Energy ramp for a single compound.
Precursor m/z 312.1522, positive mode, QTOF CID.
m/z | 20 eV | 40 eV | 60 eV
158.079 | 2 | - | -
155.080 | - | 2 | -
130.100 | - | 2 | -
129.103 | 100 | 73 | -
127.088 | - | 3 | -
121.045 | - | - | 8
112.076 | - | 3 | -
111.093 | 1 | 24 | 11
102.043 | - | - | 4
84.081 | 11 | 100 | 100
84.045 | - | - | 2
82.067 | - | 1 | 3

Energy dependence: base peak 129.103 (C6H13N2O+) at low CE -> 84.081 (C5H10N+) at high CE.
Question: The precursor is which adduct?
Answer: [M+H]+
Question: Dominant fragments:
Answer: 129.103 C6H13N2O+; 111.093 C6H11N2+; 84.081 C5H10N+
Question: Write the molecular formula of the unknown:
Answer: C15H19F2N3O2
Question: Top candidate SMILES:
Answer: CC1CCNC(=O)C1NC(=O)NCCc1cc(F)ccc1F
